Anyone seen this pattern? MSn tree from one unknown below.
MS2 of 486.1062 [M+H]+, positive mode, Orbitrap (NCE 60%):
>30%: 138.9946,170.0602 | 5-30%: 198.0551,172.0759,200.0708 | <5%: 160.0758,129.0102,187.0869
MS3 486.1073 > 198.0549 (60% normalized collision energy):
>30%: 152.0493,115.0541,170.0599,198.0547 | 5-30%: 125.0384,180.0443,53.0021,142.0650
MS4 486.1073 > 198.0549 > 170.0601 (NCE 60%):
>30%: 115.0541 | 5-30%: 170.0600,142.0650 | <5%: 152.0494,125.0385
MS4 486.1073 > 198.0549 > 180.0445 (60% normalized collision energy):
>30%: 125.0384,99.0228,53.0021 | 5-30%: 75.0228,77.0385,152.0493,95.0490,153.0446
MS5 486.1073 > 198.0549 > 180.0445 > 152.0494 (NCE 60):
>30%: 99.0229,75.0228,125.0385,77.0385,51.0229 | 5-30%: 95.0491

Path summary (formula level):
C23H21ClN3O7+ -(C11H13ClN2O5)-> C12H8NO2+ -(CO)-> C11H8NO+
C23H21ClN3O7+ -(C11H13ClN2O5)-> C12H8NO2+ -(H2O)-> C12H6NO+ -(CO)-> C11H6N+
Q: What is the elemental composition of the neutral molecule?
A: C23H20ClN3O7
Q: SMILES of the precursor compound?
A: O=C(O)CC(NC(=O)C(Cc1cc(=O)[nH]c2ccccc12)NC(=O)c1ccc(Cl)cc1)C(=O)O
